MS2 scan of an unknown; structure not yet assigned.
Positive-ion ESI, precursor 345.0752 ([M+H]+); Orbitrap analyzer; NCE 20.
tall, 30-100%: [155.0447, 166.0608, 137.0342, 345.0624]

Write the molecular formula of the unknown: C16H13ClN4O3
Structure, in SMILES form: Cn1nc(C(=O)NCc2cc(-c3ccc(Cl)cc3)on2)ccc1=O
